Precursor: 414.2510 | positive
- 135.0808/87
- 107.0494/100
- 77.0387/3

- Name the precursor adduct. [M+H]+
- Which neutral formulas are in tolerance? C22H31N5O3 (+2.5 ppm), C27H31N3O (-7.2 ppm), C16H36ClN5O5 (+7.8 ppm); 55 CHNOPSFCl formulas within 10 ppm
- Suggest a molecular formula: C22H31N5O3
- Structure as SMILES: CCOc1ccc(CN2CCN(C(=O)Cn3nc4n(c3=O)CCCCC4)CC2)cc1
- Instrument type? Bruker timsTOF Pro 2
- CE: 40 eV
- CCS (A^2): 202.1
